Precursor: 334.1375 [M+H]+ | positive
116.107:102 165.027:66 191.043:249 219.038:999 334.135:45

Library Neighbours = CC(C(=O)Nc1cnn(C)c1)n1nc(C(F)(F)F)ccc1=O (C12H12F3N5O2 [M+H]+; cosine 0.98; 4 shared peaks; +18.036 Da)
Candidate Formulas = C14H18F3N3O3 (+0.6 ppm), C9H22ClF2N7S (-3.5 ppm), C17H17F2N3O2 (+4.0 ppm), C13H23ClF3NO3 (-4.9 ppm); 27 CHNOPSFCl formulas within 5 ppm
Formula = C14H18F3N3O3
Fragments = 219.038 C8H6F3N2O2+, 191.043 C7H6F3N2O+, 116.107 C6H14NO+
Smiles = CC(C(=O)NCC1CCOCC1)n1nc(C(F)(F)F)ccc1=O
Instrument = Orbitrap ID-X
Collision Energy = 20% (normalized)
